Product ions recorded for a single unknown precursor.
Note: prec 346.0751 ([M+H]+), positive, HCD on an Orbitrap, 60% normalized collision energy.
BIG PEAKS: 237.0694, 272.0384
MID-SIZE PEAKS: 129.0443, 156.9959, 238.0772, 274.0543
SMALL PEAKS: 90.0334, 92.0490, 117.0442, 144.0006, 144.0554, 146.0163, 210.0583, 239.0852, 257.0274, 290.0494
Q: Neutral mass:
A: 345.0680
Q: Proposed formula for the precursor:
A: C17H14ClFN3O2+
Q: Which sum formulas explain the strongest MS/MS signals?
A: 274.0543 C14H10ClFN3+, 272.0384 C14H8ClFN3+, 238.0772 C14H9FN3+
Q: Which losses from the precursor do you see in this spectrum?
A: C3H6O2 (C3H6O2 (methyl acetate or propionic acid)) to 272.0384
Q: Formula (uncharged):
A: C17H13ClFN3O2
Q: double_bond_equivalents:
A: 12
Q: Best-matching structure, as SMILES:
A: CCOC(=O)c1nc(Nc2ccc(F)c(Cl)c2)c2ccccc2n1
Q: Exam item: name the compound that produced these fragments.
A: ethyl 4-[(3-chloro-4-fluorophenyl)amino]quinazoline-2-carboxylate
